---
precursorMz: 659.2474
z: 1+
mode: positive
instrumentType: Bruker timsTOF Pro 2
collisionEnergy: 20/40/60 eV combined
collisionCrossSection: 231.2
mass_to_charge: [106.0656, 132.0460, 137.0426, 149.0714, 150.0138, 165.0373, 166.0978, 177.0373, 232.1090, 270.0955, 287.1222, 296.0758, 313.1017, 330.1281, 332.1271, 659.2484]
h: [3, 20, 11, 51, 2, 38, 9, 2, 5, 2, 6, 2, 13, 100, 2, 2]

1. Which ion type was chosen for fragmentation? [2M+H]+
2. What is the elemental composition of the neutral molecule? C17H19N3O2S
3. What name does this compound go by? N-{[3-(carbamoylamino)phenyl]methyl}-2-(5-methylthiophen-2-yl)cyclopropane-1-carboxamide
4. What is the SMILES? Cc1ccc(C2CC2C(=O)NCc2cccc(NC(N)=O)c2)s1
